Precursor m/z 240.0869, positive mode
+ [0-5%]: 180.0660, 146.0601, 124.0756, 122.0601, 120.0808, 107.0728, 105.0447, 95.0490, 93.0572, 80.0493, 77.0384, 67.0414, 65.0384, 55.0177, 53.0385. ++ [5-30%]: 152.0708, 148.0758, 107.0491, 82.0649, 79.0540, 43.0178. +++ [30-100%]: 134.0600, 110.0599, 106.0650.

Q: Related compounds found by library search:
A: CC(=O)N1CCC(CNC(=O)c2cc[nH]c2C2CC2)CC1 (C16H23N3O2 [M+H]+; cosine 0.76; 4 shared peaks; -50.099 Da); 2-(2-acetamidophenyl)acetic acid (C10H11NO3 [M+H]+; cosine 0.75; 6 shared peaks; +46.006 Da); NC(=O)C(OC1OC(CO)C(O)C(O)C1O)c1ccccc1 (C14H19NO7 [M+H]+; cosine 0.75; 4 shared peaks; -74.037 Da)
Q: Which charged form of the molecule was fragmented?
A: [M+H]+
Q: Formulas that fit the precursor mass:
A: C11H13NO5 (+1.0 ppm), C12H17NS2 (-2.6 ppm), C8H14FNO6 (-3.7 ppm), C12H9N5O (-4.5 ppm), C6H14ClN5O3 (+4.6 ppm); 7 CHNOPSFCl formulas within 5 ppm
Q: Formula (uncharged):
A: C11H13NO5
Q: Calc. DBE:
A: 6
Q: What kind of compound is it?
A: Organic oxygen compounds > Organooxygen compounds > Carbonyl compounds
Q: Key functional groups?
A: carboxylic acid, ketone
Q: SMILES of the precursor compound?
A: CC(=O)c1[nH]cc(CCC(=O)O)c1CC(=O)O
Q: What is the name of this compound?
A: 3-[5-acetyl-4-(carboxymethyl)-1H-pyrrol-3-yl]propanoic acid
Q: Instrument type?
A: Orbitrap ID-X
Q: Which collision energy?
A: NCE 60
